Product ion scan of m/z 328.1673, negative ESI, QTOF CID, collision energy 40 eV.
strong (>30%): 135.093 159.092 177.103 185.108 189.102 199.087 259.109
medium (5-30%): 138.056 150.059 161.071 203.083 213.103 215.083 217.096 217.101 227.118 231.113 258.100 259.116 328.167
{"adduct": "[M-H]-", "formula": "C18H23N3O3", "name": "1-cyclopropyl-N-(3-acetamido-2,4-dimethylphenyl)-5-oxopyrrolidine-3-carboxamide", "smiles": "CC(=O)Nc1c(C)ccc(NC(=O)C2CC(=O)N(C3CC3)C2)c1C"}
